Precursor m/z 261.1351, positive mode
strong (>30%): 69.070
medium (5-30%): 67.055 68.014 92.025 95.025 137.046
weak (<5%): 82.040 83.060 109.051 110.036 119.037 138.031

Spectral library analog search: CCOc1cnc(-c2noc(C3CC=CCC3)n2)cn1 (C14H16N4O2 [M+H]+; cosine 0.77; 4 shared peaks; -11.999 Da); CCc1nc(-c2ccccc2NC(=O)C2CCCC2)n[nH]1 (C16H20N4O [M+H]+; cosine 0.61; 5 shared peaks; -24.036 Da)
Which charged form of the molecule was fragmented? [M+H]+
Formula: C13H16N4O2
Major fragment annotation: 137.046 C5H5N4O+, 119.037 C5H3N4+, 95.025 C4H3N2O+, 69.070 C5H9+, 67.055 C5H7+
Translate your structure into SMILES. C(C)Oc1cnc(-c2noc(C3CCCC3)n2)cn1
MS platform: Bruker timsTOF Pro 2
Collision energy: 60 eV
CCS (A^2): 164.5
